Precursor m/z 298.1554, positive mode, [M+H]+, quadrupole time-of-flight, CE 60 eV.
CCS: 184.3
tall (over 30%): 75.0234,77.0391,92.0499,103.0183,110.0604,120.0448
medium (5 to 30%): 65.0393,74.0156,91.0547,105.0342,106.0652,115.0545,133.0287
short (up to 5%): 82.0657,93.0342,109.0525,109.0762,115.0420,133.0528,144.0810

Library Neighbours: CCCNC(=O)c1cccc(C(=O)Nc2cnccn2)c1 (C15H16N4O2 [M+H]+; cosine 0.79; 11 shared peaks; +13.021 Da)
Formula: C17H19N3O2
Diagnostic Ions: 105.0342 = benzoyl; 77.0391 = phenyl
Rdbe: 10
Smiles: CCCNC(=O)c1cccc(C(=O)Nc2ccnc(C)c2)c1
